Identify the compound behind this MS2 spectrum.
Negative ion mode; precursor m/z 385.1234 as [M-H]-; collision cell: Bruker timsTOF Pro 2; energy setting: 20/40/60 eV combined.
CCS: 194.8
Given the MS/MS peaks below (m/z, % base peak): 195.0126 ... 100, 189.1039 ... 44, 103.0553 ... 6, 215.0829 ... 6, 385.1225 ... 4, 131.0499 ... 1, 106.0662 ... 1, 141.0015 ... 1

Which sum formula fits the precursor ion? C20H21N2O4S-. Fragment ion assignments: 215.0829 C12H11N2O2-, 195.0126 C9H7O3S-, 189.1039 C11H13N2O-, 103.0553 C8H7-. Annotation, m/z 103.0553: C8H7-. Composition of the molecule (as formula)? C20H22N2O4S. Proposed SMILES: CCS(=O)(=O)c1ccccc1C(=O)Nc1cc(C(=O)NC2CC2)ccc1C. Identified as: N-cyclopropyl-3-[2-(ethanesulfonyl)benzamido]-4-methylbenzamide.
